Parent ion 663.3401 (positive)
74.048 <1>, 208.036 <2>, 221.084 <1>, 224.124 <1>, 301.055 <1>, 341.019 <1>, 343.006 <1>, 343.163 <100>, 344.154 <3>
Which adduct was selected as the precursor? [2M+Na]+. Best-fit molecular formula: C17H24N2O4. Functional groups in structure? amide, piperidine, furan. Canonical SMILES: CCc1ccoc1C(=O)N1CCC(C2CCC(C(N)=O)O2)CC1. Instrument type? Bruker timsTOF Pro 2. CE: stepped 20/40/60 eV.
